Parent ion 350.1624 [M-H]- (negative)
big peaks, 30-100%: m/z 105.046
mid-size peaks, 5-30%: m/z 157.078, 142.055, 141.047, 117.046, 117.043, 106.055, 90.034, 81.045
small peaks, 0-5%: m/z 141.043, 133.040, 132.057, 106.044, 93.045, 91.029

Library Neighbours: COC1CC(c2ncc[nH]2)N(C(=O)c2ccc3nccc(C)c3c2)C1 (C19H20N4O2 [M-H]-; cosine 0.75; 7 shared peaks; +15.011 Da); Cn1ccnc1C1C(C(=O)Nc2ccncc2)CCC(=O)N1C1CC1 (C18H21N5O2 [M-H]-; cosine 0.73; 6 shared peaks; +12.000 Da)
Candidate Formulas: C19H21N5O2 (+0.4 ppm), C11H25N7O4S (+2.3 ppm), C16H22FN5O3 (-2.8 ppm), C16H25N5O2S (-9.2 ppm); 40 CHNOPSFCl formulas within 10 ppm
Formula: C19H21N5O2
Precursor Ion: C19H20N5O2-
Groups: amide; methoxy; benzene ring; pyrrolidine; imidazole; pyrazole
Smiles: c1c[nH]c(C2CC(OC)CN2C(=O)c2ccc(-n3ccc(C)n3)cc2)n1
Instrument: Bruker timsTOF Pro 2
Collision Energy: 60 eV
Ccs: 192.6
